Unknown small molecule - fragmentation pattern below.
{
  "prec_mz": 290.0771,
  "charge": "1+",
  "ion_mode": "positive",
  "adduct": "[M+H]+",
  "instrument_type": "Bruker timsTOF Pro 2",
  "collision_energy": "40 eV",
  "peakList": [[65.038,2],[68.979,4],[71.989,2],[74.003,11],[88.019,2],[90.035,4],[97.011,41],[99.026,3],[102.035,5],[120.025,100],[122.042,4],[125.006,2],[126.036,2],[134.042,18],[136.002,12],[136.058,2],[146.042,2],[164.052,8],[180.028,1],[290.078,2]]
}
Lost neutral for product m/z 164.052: C5H6N2S. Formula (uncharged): C11H13F2N3O2S. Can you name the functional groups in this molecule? amide. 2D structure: O=C(c1snnc1C1CC1)N1CCOCC(F)(F)C1.
